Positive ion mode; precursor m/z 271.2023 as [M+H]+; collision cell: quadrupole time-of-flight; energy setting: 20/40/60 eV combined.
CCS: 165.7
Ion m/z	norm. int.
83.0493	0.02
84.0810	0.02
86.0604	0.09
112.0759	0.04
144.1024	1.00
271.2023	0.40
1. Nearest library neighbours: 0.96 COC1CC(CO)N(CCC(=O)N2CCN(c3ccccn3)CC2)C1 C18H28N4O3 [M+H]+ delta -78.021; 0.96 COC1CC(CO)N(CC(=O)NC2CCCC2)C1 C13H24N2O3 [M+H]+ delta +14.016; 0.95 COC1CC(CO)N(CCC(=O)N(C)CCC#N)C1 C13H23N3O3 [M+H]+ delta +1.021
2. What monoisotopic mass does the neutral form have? 270.1943
3. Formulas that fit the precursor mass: C14H26N2O3 (+2.5 ppm), C12H23FN6 (-6.7 ppm), C7H23FN8O2 (+8.2 ppm); 4 CHNOPSFCl formulas within 10 ppm
4. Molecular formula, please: C14H26N2O3
5. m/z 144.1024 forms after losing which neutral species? C7H13NO
6. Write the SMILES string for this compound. C1C(OC)CC(CO)N1CC(=O)N1CCCCC1C
